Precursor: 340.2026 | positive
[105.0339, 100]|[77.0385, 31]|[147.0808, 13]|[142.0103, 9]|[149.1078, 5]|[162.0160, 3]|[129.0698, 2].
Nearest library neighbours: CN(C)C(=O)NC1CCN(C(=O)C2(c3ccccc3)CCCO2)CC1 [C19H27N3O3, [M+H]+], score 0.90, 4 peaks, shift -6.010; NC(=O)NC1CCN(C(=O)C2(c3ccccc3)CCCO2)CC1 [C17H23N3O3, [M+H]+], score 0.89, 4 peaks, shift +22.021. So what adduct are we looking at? [M+H]+. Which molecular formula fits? C20H25N3O2. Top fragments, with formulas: 149.1078 C9H13N2+; 147.0808 C10H11O+; 105.0339 C7H5O+; 77.0385 C6H5+. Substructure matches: amide, benzene ring, piperidine, imidazole. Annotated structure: O=C(N1CCC(Cc2ncc[nH]2)CC1)C1(c2ccccc2)CCCO1. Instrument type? Bruker timsTOF Pro 2. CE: 60 eV. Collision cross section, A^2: 177.2.
